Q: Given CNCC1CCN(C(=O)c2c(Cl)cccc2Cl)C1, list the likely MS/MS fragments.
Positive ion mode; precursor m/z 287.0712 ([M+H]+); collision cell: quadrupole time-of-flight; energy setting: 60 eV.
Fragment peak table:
abundant [>30%]: 108.9846 [C6H2Cl+],144.9614 [C6H3Cl2+]. less abundant [5-30%]: 74.0157 [C6H2+]. low abundance [<5%]: 162.9720.
CCS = 157.8
